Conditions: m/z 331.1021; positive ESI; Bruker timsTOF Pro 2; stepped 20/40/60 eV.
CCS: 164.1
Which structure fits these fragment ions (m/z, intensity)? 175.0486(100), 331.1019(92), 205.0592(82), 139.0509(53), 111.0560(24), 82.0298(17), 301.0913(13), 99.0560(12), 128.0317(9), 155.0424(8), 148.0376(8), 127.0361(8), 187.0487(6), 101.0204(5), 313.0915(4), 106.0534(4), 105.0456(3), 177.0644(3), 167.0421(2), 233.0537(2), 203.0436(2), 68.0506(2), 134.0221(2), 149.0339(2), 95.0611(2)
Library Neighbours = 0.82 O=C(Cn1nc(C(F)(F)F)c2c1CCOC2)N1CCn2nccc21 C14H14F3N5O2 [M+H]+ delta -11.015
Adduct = [M+H]+
Neutral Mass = 330.0940
Formula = C13H13F3N4O3
Fragments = 313.0915 C13H12F3N4O2+; 301.0913 C12H12F3N4O2+; 205.0592 C8H8F3N2O+; 187.0487 C8H6F3N2+; 175.0486 C7H6F3N2+; 99.0560 C4H7N2O+
Neutral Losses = H2O (water) to 313.0915; CH2O (formaldehyde) to 301.0913
Smiles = CN(C(=O)Cn1nc(C(F)(F)F)c2c1CCOC2)c1ccon1
